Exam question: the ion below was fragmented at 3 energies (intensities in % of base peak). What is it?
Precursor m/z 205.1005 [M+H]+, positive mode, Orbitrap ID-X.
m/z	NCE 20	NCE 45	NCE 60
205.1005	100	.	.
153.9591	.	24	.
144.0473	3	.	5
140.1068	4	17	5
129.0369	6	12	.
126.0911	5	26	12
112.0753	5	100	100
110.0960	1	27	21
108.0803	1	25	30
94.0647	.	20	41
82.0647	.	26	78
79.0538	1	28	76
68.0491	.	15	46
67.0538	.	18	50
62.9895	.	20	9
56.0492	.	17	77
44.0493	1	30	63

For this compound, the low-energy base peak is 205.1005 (C8H17N2O2S+) and the high-energy base peak is 112.0753 (C6H10NO+).
For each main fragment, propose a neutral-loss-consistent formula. 140.1068 C8H14NO+, 129.0369 C6H9OS+, 126.0911 C7H12NO+, 112.0753 C6H10NO+, 110.0960 C7H12N+, 108.0803 C7H10N+, 94.0647 C6H8N+, 82.0647 C5H8N+. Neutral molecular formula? C8H16N2O2S. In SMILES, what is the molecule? N=S1(=O)CCC2(CC1)CNCCO2.
